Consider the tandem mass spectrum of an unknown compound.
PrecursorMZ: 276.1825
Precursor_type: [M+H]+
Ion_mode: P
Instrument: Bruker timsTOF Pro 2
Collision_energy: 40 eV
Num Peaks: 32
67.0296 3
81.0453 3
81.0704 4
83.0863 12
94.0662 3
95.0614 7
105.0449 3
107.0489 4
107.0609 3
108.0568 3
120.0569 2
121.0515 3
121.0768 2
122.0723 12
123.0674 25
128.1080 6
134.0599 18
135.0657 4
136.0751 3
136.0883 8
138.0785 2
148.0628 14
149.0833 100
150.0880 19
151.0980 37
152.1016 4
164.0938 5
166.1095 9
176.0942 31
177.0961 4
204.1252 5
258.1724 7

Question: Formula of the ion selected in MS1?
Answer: C14H22N5O+
Question: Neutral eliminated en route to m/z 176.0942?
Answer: C6H12O
Question: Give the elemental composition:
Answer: C14H21N5O
Question: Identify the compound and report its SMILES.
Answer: CCc1nn(C)c2[nH]nc(NC(=O)C3CCCCC3)c12
Question: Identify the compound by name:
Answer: N-{4-ethyl-6-methyl-1H,6H-[1,2]diazolo[3,4-c]pyrazol-3-yl}cyclohexanecarboxamide
